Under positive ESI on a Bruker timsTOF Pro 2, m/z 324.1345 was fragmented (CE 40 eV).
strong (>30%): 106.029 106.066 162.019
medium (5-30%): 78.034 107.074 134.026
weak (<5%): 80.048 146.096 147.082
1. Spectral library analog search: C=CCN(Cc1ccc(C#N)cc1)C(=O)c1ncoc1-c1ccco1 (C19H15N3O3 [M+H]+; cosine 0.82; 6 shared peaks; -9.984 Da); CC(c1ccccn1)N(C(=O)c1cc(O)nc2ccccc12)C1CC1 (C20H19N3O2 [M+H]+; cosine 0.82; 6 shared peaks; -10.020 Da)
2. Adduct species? [M+H]+
3. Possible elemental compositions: C18H17N3O3 (+0.7 ppm), C16H22NO4P (-4.4 ppm), C12H19F2N3O5 (-6.4 ppm), C12H22ClN3O5 (+7.5 ppm); 44 CHNOPSFCl formulas within 10 ppm
4. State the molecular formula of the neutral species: C18H17N3O3
5. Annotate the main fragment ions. 162.019 C8H4NO3+, 106.066 C7H8N+, 106.029 C6H4NO+
6. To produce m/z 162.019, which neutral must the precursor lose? C10H14N2
7. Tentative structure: CC(c1cccnc1)N(C(=O)c1ncoc1-c1ccco1)C1CC1
